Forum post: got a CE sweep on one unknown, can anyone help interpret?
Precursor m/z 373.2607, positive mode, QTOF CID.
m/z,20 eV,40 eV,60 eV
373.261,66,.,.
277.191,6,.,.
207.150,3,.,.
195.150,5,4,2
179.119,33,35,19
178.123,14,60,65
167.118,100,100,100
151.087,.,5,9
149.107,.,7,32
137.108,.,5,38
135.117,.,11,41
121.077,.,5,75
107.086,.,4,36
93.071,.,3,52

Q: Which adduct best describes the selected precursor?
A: [M+H]+
Q: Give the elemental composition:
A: C21H32N4O2
Q: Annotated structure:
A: CCn1nccc1C1OCCC1CNC(=O)N1CC2C3CCC(C3)C2(C)C1
